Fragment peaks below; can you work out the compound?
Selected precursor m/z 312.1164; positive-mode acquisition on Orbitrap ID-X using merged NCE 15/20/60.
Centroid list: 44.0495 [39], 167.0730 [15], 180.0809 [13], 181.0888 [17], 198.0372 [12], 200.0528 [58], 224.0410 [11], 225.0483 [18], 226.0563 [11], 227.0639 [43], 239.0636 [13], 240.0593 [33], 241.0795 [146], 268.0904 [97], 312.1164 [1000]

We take [M+H]+, so the intact neutral weighs 312.1164 - 1.0073 = 311.1091 Da.
Accurate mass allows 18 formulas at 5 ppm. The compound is C17H17N3OS (-0.4 ppm, 11 rings plus double bonds).
Peak-by-peak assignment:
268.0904 C15H14N3S+, loss of C2H4O
240.0593 C13H10N3S+, loss of C4H8O
227.0639 C13H11N2S+, loss of C4H7NO
44.0495 C2H6N+, loss of C15H12N2OS
Fragments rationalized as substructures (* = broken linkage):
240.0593 *N(*)c1ncnc2sc(C)c(-c3ccccc3)c12
227.0639 *c1ncnc2sc(C)c(-c3ccccc3)c12
The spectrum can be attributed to 4-{6-methyl-5-phenylthieno[2,3-d]pyrimidin-4-yl}morpholine, C17H17N3OS, Cc1sc2ncnc(N3CCOCC3)c2c1-c1ccccc1.
